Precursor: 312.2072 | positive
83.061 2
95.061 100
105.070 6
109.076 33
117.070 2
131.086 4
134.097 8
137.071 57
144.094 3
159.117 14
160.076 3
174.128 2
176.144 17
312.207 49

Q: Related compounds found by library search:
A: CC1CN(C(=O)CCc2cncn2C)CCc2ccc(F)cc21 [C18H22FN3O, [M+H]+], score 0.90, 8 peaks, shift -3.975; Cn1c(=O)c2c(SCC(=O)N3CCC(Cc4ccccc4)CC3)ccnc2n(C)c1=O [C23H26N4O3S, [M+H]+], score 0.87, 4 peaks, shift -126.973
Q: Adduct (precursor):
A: [M+H]+
Q: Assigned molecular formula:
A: C19H25N3O
Q: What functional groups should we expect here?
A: amide; benzene ring; pyrrolidine; imidazole
Q: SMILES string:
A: Cc1ccc(C2CC(C)N(C(=O)CCc3cncn3C)C2)cc1
Q: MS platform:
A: Bruker timsTOF Pro 2
Q: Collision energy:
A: 40 eV
Q: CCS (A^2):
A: 187.9
